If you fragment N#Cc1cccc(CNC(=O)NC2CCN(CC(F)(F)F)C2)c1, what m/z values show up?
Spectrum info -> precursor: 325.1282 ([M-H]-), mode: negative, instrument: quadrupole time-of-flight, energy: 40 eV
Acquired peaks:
325.1257:2[C15H16F3N4O-] 306.1262:4[C15H16F2N4O-] 157.0398:5[C9H5N2O-] 131.0608:13[C8H7N2-] 102.0366:100
CCS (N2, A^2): 177.4
